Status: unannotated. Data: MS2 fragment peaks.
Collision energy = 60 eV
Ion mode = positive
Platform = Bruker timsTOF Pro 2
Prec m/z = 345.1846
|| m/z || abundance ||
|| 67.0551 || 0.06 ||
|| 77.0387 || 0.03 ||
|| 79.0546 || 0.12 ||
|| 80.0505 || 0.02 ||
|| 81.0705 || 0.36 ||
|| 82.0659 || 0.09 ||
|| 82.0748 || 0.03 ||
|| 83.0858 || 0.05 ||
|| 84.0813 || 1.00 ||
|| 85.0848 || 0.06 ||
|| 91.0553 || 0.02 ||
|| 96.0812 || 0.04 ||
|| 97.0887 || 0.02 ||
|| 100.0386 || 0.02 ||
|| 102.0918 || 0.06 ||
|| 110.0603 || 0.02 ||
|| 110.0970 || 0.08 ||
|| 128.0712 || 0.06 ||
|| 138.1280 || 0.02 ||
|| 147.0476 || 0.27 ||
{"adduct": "[M+H]+", "formula": "C16H28N2O4S", "smiles": "O=C(NCC1CCCS(=O)(=O)C1)N1CCC(OCC2CC2)CC1"}
